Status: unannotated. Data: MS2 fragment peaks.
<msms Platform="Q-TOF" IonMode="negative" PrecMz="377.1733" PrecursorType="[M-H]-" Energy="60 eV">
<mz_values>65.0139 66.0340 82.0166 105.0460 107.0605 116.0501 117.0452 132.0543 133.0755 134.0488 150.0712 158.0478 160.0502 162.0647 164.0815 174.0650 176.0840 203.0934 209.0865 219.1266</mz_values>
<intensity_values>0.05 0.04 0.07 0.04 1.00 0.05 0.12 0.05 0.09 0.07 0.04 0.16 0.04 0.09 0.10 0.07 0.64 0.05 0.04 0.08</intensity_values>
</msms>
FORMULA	C20H22N6O2
GROUPS	amide; tertiary amine; benzene ring; piperazine; pyrazole
SMILES	C1CN(Cc2nc(-c3ccccc3)no2)CCN1C(=O)c1cc(C2CC2)[nH]n1
NAME	1-(5-cyclopropyl-1H-pyrazole-3-carbonyl)-4-[(3-phenyl-1,2,4-oxadiazol-5-yl)methyl]piperazine
